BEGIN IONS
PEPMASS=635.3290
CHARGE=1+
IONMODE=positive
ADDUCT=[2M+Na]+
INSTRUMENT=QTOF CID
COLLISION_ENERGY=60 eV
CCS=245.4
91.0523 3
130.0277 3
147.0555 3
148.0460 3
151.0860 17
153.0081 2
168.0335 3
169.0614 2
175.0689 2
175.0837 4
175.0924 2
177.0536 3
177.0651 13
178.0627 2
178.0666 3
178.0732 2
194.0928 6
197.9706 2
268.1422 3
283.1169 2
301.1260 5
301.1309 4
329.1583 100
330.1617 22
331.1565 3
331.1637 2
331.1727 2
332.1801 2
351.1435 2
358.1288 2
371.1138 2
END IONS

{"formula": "C15H22N4O3", "fragments": "329.1583 C15H22N4NaO3+; 268.1422 C14H19N3NaO+; 194.0928 C9H12N3O2+; 177.0651 C9H9N2O2+; 175.0837 C8H12N2NaO+; 151.0860 C8H11N2O+", "smiles": "CCOc1ncccc1CNC(=O)NC1CCCCNC1=O"}
